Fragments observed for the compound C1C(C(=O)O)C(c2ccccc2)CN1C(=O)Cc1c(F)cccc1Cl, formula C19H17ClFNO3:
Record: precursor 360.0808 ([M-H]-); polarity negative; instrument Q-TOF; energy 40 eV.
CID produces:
190.0880:100 117.0717:83 166.0073:29 143.0069:21 146.0977:10
147.0469:2
CCS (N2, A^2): 189.7
